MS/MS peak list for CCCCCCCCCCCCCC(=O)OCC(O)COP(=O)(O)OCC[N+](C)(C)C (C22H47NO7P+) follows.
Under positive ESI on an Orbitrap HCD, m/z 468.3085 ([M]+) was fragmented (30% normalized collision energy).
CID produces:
86.096	7
104.107	77
184.073	100
285.243	3
450.299	5
468.308	6
